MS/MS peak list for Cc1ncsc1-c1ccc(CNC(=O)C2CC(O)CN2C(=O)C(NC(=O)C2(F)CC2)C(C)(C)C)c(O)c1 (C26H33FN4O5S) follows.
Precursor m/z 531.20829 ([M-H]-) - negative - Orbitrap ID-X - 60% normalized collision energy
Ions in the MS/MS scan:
strong (>30%): 129.06647
medium (5-30%): 51.02356 66.03442 72.04505 102.03577 111.05592 127.05074 178.08675 190.03224 207.11276 215.11862
